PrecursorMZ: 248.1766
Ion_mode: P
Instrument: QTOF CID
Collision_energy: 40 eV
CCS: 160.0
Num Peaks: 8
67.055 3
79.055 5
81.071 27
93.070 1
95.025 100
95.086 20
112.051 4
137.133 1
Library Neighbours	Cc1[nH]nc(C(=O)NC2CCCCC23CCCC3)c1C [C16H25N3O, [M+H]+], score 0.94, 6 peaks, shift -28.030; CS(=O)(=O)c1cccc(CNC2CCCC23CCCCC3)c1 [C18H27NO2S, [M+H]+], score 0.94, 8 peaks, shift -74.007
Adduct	[M+H]+
Formula	C14H21N3O
Smiles	O=C(NC1CCCCC12CCCC2)c1cc[nH]n1
